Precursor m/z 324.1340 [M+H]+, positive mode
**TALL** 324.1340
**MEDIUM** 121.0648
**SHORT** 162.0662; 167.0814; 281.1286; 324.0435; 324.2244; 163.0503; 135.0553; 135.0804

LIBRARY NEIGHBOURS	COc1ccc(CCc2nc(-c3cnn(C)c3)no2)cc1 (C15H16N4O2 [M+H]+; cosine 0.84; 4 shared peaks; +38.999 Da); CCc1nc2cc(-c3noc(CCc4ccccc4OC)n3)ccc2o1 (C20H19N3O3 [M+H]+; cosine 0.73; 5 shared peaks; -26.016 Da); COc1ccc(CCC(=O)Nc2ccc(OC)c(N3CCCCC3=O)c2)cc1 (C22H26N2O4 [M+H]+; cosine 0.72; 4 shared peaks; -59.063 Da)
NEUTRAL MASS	323.1270
FORMULA	C18H17N3O3
PRECURSOR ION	C18H18N3O3+
FRAGMENTS	162.0662 C8H8N3O+, 121.0648 C8H9O+
GROUPS	amide; methoxy; benzene ring; pyridine
SMILES	COc1ccccc1CCC(=O)Nc1cc(-c2cccnc2)no1
NAME	3-(2-METHOXYPHENYL)-N-[3-(PYRIDIN-3-YL)-1,2-OXAZOL-5-YL]PROPANAMIDE
INSTRUMENT	Orbitrap ID-X
COLLISION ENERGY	NCE 20%
